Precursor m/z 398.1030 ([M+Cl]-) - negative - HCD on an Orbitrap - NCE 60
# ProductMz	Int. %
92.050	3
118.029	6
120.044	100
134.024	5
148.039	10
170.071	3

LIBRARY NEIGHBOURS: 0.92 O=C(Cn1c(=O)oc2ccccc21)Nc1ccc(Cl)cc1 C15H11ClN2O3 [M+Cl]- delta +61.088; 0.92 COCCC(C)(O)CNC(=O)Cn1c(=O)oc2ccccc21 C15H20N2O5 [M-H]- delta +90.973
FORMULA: C19H17N5O3
SMILES: Cn1nc(-c2cccnc2)cc1CNC(=O)Cn1c(=O)oc2ccccc21
